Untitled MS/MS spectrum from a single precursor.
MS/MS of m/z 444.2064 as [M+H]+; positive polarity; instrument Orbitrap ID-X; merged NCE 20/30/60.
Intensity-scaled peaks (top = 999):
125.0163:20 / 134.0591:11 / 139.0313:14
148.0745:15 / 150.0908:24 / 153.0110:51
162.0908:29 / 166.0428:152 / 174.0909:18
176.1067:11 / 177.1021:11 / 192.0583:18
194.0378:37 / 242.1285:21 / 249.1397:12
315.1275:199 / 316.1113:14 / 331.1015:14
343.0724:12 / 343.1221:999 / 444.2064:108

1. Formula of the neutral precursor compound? C22H29N5O3S
2. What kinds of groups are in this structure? amide; methoxy; aniline nitrogen; thioether; benzene ring; piperazine; pyrimidine
3. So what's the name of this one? 2-({6-[4-(3-METHOXYPHENYL)PIPERAZIN-1-YL]PYRIMIDIN-4-YL}SULFANYL)-N-[(OXOLAN-2-YL)METHYL]ACETAMIDE
4. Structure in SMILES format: COc1cccc(N2CCN(c3cc(SCC(=O)NCC4CCCO4)ncn3)CC2)c1
